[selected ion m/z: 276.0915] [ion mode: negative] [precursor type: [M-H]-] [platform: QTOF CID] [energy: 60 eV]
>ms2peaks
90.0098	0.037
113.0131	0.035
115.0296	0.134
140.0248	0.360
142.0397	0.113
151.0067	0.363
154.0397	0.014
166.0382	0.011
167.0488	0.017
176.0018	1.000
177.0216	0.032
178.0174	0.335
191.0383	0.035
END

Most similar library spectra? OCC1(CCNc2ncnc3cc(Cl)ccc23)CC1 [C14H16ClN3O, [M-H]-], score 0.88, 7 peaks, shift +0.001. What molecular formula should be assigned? C14H16ClN3O. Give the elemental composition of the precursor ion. C14H15ClN3O-. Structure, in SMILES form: Clc1ccc2c(NC3CCCOCC3)ncnc2c1.
